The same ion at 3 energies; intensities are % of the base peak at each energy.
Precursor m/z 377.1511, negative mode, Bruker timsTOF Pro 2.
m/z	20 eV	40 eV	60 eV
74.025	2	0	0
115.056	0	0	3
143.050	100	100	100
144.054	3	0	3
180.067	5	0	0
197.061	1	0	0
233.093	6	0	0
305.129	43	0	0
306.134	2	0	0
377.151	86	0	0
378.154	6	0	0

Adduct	[M-H]-
Fragments	305.129 C19H17N2O2-; 143.050 C10H7O-
Formula	C22H22N2O4
Smiles	COC(=O)NCc1ccc(NC(=O)C(C)Oc2cccc3ccccc23)cc1
